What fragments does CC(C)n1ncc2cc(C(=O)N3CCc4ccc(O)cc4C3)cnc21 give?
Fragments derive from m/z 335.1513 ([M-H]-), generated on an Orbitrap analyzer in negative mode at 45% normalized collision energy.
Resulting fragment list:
41.9980/2 CNO-, 119.0496/100 C8H7O-, 144.0448/6 C9H6NO-, 146.0605/26 C9H8NO-, 160.0874/7 C9H10N3-, 174.0551/4 C10H8NO2-, 198.0552/12, 215.0931/5 C11H11N4O-
293.1040/5 C16H13N4O2-, 335.1508/15 C19H19N4O2-
